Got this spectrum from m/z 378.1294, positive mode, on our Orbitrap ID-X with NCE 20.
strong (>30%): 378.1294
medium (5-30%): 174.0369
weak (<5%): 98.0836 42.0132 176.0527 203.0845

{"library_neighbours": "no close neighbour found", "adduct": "[M+H]+", "formula": "C18H23N3O2S2", "precursor_ion": "C18H24N3O2S2+", "fragments": "174.0369 C10H8NS+", "groups": "tertiary amine; sulfonamide; benzene ring; thiazole", "smiles": "O=S(=O)(C1CC1)N1CCCN(Cc2csc(-c3ccccc3)n2)CC1", "name": "1-(cyclopropanesulfonyl)-4-[(2-phenyl-1,3-thiazol-4-yl)methyl]-1,4-diazepane"}
